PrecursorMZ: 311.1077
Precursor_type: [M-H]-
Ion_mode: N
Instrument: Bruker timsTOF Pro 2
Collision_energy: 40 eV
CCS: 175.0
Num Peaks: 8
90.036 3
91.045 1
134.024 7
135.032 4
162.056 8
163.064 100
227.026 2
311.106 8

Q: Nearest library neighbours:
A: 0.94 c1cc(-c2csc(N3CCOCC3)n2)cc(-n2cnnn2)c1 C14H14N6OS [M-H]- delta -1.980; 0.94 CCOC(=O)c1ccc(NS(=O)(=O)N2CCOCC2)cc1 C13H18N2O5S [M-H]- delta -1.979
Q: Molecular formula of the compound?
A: C14H20N2O4S
Q: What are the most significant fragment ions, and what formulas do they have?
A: 163.064 C9H9NO2-; 162.056 C9H8NO2-; 135.032 C7H5NO2-; 134.024 C7H4NO2-; 90.036 C6H4N-
Q: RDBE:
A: 6
Q: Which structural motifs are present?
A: ester, aniline nitrogen, sulfonamide, benzene ring, piperidine
Q: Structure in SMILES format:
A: CCOC(=O)c1cccc(NS(=O)(=O)N2CCCCC2)c1
